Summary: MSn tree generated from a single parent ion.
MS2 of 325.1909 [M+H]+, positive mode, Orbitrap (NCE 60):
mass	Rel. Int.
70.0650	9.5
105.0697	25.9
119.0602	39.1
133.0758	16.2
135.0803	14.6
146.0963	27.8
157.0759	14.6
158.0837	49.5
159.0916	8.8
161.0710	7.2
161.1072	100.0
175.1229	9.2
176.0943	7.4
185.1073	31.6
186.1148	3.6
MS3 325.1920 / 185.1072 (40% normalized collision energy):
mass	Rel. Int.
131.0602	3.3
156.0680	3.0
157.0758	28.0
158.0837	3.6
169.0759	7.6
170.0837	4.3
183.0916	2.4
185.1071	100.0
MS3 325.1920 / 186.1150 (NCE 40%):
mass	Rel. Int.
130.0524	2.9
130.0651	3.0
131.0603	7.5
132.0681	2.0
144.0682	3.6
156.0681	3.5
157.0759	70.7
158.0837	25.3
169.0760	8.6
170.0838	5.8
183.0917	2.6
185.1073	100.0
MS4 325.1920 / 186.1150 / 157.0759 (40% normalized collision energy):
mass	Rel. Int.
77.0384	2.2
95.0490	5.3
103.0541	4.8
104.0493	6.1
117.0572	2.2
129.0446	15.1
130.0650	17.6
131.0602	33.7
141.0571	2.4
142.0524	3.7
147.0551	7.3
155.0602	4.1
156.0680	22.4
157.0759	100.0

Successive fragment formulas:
C20H25N2O2+, minus C8H12O2 gives C12H13N2+
C20H25N2O2+, minus C8H11O2 gives C12H14N2+, minus C2H5 gives C10H9N2+
formula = C20H24N2O2
smiles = Cc1cccc(OCC(=O)Nc2ccccc2N2CCCC2)c1C
name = 2-(2,3-dimethylphenoxy)-N-(2-pyrrolidin-1-ylphenyl)acetamide
